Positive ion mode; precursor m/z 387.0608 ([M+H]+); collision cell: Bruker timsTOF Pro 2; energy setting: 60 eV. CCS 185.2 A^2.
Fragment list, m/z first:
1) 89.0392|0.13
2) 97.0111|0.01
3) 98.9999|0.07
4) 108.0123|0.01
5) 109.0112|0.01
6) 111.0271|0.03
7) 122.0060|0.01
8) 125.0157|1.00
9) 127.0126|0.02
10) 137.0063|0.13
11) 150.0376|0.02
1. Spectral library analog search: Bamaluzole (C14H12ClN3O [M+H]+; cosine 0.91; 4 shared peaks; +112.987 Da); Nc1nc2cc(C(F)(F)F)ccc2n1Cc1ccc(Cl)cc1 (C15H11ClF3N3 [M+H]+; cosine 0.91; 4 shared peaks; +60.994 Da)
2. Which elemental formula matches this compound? C16H19ClN2O3S2
3. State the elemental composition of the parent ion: C16H20ClN2O3S2+
4. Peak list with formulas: 137.0063 C7H5OS+; 125.0157 C7H6Cl+; 111.0271 C6H7S+; 89.0392 C7H5+
5. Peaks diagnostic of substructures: 125.0157 = chlorobenzyl
6. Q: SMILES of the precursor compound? CN(Cc1cccc(Cl)c1)C(=O)c1ccc(CCNS(C)(=O)=O)s1
